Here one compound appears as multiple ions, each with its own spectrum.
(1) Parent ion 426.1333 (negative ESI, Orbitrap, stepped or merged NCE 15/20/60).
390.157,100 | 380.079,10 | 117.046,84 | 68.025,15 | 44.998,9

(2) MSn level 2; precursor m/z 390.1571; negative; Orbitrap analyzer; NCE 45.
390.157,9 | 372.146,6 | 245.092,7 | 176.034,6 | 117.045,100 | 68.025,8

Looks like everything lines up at 391.1639 from 426.1333 as [M+Cl]-, 391.1644 from 390.1571 as [M-H]- neutral.
Formula: C21H21N5O3
Fragments: from the [M-H]- precursor, 372.146 C21H18N5O2-, 245.092 C13H13N2O3-, 117.045 C7H5N2-, 68.025 C2H2N3-
Smiles: c1cc(-n2cnnc2)ccc1C(=O)Nc1cccc(C(=O)N2CCOCC2)c1C
